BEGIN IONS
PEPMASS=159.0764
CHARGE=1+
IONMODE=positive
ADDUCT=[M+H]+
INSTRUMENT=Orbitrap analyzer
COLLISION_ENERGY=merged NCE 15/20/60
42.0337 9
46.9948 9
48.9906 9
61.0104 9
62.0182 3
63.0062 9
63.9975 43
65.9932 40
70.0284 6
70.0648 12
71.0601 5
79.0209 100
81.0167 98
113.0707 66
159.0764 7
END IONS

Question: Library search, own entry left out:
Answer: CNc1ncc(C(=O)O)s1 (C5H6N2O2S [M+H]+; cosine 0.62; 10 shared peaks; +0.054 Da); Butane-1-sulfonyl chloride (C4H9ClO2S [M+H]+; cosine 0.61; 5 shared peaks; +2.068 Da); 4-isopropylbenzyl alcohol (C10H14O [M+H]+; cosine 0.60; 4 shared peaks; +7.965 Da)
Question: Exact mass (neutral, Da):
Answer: 158.0691
Question: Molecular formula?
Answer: C6H10N2O3
Question: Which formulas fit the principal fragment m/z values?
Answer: 113.0707 C5H9N2O+, 71.0601 C3H7N2+, 70.0648 C4H8N+, 70.0284 C3H4NO+, 42.0337 C2H4N+
Question: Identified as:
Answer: 2-(2-oxoimidazolidin-1-yl)propanoic acid
Question: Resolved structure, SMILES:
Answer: CC(C(=O)O)N1CCNC1=O
